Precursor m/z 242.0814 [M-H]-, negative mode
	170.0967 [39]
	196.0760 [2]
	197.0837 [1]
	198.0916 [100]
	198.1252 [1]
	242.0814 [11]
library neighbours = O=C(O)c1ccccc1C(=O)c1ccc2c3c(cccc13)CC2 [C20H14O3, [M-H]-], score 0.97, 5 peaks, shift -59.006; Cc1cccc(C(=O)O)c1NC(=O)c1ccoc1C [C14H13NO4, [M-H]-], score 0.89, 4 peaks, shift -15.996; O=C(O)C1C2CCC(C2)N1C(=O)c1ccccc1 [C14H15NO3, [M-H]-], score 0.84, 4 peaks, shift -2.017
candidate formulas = C9H14ClN5O (0.0 ppm), C8H14N5O2P (+0.7 ppm), C7H10FN7O2 (+2.8 ppm), C14H13NO3 (-3.6 ppm), C6H15ClFN5O2 (-4.7 ppm); 9 CHNOPSFCl formulas within 5 ppm
formula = C14H13NO3
neutral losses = CO2 (carbon dioxide) to 198.0916
smiles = Cc1ccc(-n2cc(C(=O)O)ccc2=O)cc1C
instrument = Orbitrap ID-X
collision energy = NCE 20%
